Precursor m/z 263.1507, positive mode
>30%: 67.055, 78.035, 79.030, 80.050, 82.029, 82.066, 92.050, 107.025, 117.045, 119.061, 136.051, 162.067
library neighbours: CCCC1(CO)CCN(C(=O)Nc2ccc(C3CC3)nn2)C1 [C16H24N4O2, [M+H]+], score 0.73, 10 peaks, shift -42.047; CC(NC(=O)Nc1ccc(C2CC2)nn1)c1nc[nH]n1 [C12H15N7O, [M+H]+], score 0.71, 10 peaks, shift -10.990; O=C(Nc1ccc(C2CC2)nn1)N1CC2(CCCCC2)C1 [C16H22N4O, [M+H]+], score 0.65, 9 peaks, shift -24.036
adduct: [M+H]+
formula: C13H18N4O2
precursor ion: C13H19N4O2+
smiles: C1CC(CO)CN1C(=O)Nc1ccc(C2CC2)nn1
instrument: Bruker timsTOF Pro 2
collision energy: 60 eV
ccs: 165.8
